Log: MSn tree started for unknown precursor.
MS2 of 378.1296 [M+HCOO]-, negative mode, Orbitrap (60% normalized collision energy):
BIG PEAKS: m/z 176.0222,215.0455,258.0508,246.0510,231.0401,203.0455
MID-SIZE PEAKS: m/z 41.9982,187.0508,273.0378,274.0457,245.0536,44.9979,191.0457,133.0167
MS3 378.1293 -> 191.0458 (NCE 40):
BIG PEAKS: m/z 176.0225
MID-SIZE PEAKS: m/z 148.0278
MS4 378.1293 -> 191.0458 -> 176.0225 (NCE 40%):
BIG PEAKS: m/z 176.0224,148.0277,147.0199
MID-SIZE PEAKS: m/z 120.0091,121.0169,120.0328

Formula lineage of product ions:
C17H20N3O7- -(C8H13NO4)-> C9H7N2O3- -(CH3)-> C8H4N2O3-
What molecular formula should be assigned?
C16H19N3O5
Propose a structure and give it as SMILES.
COC1=Cc2c(nc3n(c2=O)C(C)C(=O)NC3(O)C(C)C)OC=C1
